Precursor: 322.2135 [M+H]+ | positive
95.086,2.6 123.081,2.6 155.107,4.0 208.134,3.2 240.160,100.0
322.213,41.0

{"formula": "C17H27N3O3", "fragments": "240.160 C13H22NO3+, 208.134 C12H18NO2+, 155.107 C9H15O2+", "smiles": "COC(=O)C1CCCCCC1NC(=O)CCCn1ccnc1C", "instrument": "Bruker timsTOF Pro 2", "collision_energy": "20 eV", "ccs": "176.3"}
